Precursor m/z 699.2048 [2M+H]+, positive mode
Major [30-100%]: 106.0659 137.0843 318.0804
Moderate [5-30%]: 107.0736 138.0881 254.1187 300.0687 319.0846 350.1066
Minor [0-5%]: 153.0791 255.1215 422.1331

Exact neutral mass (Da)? 349.0984
Q: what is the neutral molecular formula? C17H19NO5S
Annotated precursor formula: C34H39N2O10S2+
Annotate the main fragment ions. 350.1066 C17H20NO5S+, 318.0804 C16H16NO4S+, 300.0687 C16H14NO3S+, 137.0843 C8H11NO+, 107.0736 C7H9N+, 106.0659 C7H8N+
What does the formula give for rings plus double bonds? 9
Which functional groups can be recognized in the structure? carboxylic acid; methoxy; aniline nitrogen; sulfonamide; benzene ring
Structure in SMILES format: COCc1cccc(NS(=O)(=O)c2ccc(CCC(=O)O)cc2)c1
MS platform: Bruker timsTOF Pro 2
Collision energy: 40 eV
CCS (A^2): 239.4
